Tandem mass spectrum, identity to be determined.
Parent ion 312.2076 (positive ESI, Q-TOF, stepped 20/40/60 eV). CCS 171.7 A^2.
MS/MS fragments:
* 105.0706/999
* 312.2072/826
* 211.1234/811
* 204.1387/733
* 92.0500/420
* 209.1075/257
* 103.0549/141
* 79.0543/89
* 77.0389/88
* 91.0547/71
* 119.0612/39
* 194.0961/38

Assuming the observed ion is [M+H]+, M is 312.2076 - 1.0073 = 311.2003 Da.
Elemental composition C19H25N3O (+1.8 ppm, RDBE 9), picked from 16 formulas within 10 ppm.
With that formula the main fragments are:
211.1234 C14H15N2+, loss of C5H11NO
209.1075 C14H13N2+, loss of C5H13NO
204.1387 C13H18NO+, loss of C6H8N2
105.0706 C8H9+, loss of C11H17N3O
103.0549 C8H7+, loss of C11H19N3O
92.0500 C6H6N+, loss of C13H20N2O
91.0547 C7H7+, loss of C12H19N3O; benzyl/tropylium
79.0543 C6H7+, loss of C13H19N3O
77.0389 C6H5+, loss of C13H21N3O; phenyl
Fragmentation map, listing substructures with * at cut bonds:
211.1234 *Cc1ccccc1CNc1cccc(C)n1
209.1075 *Cc1ccccc1CNc1cccc(C)n1
204.1387 *Cc1ccccc1CN1CCC(O)CC1
105.0706 *Cc1ccccc1C*
Identification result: 1-[(2-{[(6-methylpyridin-2-yl)amino]methyl}phenyl)methyl]piperidin-4-ol (C19H25N3O) with SMILES c1ccc(C)nc1NCc1ccccc1CN1CCC(O)CC1.
